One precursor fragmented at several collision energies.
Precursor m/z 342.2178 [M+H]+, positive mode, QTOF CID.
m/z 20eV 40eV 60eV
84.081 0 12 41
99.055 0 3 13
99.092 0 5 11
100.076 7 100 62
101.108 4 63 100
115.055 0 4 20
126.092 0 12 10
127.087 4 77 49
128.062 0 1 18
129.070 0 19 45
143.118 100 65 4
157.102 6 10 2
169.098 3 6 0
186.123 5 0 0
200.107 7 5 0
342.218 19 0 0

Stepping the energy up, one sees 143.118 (C7H15N2O+) lose its lead to 101.108 (C5H13N2+).
1. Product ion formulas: 143.118 C7H15N2O+, 129.070 C10H9+, 128.062 C10H8+, 127.087 C6H11N2O+, 126.092 C7H12NO+, 115.055 C9H7+, 101.108 C5H13N2+, 100.076 C5H10NO+
2. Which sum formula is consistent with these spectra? C20H27N3O2
3. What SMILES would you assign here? CC(=O)N1CCCN(C(=O)NCC2CC23CCc2ccccc23)CC1
